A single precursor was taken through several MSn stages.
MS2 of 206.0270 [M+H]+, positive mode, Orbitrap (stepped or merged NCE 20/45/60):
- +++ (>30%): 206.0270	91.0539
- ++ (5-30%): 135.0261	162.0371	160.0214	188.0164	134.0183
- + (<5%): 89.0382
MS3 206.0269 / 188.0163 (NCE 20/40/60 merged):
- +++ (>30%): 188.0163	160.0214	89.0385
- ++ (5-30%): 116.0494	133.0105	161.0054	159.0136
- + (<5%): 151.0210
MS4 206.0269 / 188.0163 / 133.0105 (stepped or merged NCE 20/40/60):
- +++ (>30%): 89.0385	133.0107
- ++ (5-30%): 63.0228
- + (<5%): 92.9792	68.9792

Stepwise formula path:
C10H8NO2S+, minus H2O gives C10H6NOS+, minus C2HNO gives C8H5S+
- Assigned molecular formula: C10H7NO2S
- Inferred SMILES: O=C(O)c1cccc(-c2cscn2)c1
- So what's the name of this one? 3-(1,3-thiazol-4-yl)benzoic acid
